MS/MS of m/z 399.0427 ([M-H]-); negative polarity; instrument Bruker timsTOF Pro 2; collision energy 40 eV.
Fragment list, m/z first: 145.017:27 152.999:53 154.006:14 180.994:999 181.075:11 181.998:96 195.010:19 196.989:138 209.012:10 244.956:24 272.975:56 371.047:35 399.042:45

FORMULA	C16H17ClN2O6S
SMILES	COCCN(Cc1ccco1)S(=O)(=O)c1cc2c(cc1Cl)NC(=O)CO2
